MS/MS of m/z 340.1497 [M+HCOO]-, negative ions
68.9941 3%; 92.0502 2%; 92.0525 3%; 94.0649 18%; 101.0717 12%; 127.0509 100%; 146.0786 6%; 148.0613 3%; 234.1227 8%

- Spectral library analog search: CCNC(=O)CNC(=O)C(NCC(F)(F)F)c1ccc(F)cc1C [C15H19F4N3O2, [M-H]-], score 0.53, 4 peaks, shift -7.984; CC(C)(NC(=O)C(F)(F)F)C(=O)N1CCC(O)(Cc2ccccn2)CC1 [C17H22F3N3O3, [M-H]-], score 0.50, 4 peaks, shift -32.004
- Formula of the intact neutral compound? C12H20F3N3O2
- Report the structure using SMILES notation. CC(=O)NCCNC(=O)NC(C1CCCC1)C(F)(F)F
- Which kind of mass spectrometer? Bruker timsTOF Pro 2
- Collision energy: 40 eV
- CCS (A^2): 172.2
